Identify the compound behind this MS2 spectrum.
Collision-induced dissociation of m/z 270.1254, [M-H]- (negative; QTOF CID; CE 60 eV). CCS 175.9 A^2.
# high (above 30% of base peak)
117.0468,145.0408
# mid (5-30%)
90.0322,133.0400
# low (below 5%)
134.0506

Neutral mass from [M-H]-: 270.1254 + 1.0073 = 271.1327 Da.
Even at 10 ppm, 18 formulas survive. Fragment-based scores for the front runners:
C8H17N9S -0.3 ppm, 96%
C15H17N3O2 +2.2 ppm, 96%
C8H14FN9O +7.9 ppm, 96%
Fragment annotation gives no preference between C15H17N3O2 and C8H17N9S; C15H17N3O2 is the formula (+2.2 ppm, RDBE 9).
How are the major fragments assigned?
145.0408 C8H5N2O-, loss of C7H11NO
134.0506 C7H6N2O-, loss of C8H10NO
133.0400 C7H5N2O-, loss of C8H11NO
117.0468 C7H5N2-, loss of C8H11NO2
Explained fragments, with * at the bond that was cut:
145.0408 *Cc1ccc2[nH]c(=O)[nH]c2c1
134.0506 *c1ccc2[nH]c(=O)[nH]c2c1
133.0400 *c1ccc2[nH]c(=O)[nH]c2c1
With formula C15H17N3O2, the structure that explains the spectrum is O=C(NCc1ccc2[nH]c(=O)[nH]c2c1)C1CC=CCC1.
